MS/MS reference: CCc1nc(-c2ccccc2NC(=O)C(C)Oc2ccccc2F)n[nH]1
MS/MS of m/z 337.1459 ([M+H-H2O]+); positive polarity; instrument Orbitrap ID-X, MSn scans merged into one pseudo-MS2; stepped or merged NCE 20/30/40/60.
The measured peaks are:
30-100%	226.121, 118.053, 225.114, 171.079
5-30%	91.042, 197.082, 210.090, 155.060
